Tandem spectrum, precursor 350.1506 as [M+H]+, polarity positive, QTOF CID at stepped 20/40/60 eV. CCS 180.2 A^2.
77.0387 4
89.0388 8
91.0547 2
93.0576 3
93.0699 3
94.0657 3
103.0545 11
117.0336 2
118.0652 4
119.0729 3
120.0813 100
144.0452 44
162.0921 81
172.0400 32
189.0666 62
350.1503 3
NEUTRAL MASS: 349.1426
CANDIDATE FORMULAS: C20H19N3O3 (+2.0 ppm), C20H19F4N (-5.8 ppm), C9H21F2N5O7 (+6.9 ppm), C13H24FN5OS2 (+7.7 ppm), C9H25ClFN7O2S (-8.5 ppm); 64 CHNOPSFCl formulas within 10 ppm
FORMULA: C20H19N3O3
DIAGNOSTIC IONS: 77.0387 = phenyl
GROUPS: amide; benzene ring; pyridine
SMILES: c1(NC(C)=O)cccc(C(C)NC(=O)c2cc3ccccc3c(=O)[nH]2)c1
